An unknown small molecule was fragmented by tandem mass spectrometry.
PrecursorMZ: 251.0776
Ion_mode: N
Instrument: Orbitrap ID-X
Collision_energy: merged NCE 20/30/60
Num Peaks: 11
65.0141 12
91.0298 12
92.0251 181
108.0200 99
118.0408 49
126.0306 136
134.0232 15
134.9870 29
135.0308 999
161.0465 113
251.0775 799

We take [M-H]-, so the intact neutral weighs 251.0776 + 1.0073 = 252.0849 Da.
Got 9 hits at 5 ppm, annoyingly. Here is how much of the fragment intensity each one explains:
C11H13FN4S +1.5 ppm, 15%
C10H20O3S2 -2.0 ppm, 61%
C8H14F2N4OS -3.0 ppm, 18%
C10H12N4O4 -3.9 ppm, 98%
Fragments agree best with C10H12N4O4, which has 7 rings plus double bonds and a -3.9 ppm error.
The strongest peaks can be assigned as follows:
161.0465 C7H5N4O-, loss of C3H6O3
135.0308 C5H3N4O-, loss of C5H8O3
Natural-product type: Carbohydrates > Nucleosides > Purine nucleos(t)ides
Name: 2'-Deoxyinosine; Formula: C10H12N4O4; SMILES: O=c1nc[nH]c2c1ncn2C1CC(O)C(CO)O1
